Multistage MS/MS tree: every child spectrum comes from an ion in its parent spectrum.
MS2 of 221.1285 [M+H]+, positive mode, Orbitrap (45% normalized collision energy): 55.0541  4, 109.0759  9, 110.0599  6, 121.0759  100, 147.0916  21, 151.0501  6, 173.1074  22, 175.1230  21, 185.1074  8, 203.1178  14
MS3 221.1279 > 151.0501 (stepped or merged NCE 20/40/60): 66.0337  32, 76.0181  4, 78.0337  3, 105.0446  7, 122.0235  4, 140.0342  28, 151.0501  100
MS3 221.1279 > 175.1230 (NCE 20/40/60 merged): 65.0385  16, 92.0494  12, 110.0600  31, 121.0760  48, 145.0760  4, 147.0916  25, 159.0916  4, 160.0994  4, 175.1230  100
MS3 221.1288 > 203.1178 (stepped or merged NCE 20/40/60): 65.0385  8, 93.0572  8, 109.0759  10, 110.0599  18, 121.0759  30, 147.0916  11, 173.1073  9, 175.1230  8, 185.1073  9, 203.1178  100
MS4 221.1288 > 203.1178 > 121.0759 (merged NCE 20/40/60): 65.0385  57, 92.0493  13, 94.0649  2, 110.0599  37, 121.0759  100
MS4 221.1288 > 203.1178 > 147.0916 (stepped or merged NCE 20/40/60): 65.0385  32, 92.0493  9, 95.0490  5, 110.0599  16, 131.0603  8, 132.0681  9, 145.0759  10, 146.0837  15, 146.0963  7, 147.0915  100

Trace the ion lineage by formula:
C12H17N2O2+ -(CH2O2)-> C11H15N2+
C12H17N2O2+ -(H2O)-> C12H15N2O+ -(C5H6O)-> C7H9N2+
C12H17N2O2+ -(H2O)-> C12H15N2O+ -(C3H4O)-> C9H11N2+
1. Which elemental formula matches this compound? C12H16N2O2
2. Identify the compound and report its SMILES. Cc1ccc(N2CCC(C(=O)O)CC2)nc1
